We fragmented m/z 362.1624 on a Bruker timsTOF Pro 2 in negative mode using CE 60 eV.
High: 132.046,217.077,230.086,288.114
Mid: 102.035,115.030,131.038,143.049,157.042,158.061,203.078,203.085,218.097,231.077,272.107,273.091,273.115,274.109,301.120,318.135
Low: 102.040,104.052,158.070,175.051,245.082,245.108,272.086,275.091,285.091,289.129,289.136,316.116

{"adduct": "[M-H]-", "precursor_ion": "C20H20N5O2-", "fragments": "230.086 C16H10N2-; 217.077 C15H9N2-; 143.049 C10H7O-; 132.046 C8H6NO-; 102.035 C7H4N-", "formula": "C20H21N5O2", "rdbe": "13", "groups": "amide; benzene ring", "smiles": "C(C)NC(=O)c1ccc(C)c(NC(=O)c2ccc(-c3ncn(C)n3)cc2)c1", "name": "N-ethyl-4-methyl-3-[4-(1-methyl-1H-1,2,4-triazol-3-yl)benzamido]benzamide"}
